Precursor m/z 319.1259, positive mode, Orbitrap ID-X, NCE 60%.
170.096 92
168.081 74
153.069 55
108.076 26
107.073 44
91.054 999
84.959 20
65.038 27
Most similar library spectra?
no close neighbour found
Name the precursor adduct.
[M+H]+
Neutral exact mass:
318.1191
Which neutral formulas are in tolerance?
C20H18N2S (-1.4 ppm), C17H16F2N2O2 (+2.0 ppm), C7H14F4N8O2 (+3.3 ppm); 29 CHNOPSFCl formulas within 5 ppm
Which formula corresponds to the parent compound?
C20H18N2S
Which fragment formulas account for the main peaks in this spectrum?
170.096 C12H12N+; 168.081 C12H10N+; 153.069 C12H9+; 107.073 C7H9N+; 91.054 C7H7+
Are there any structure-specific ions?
91.054 = benzyl/tropylium
Please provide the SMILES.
S=C(NCc1ccccc1)Nc1ccc(-c2ccccc2)cc1
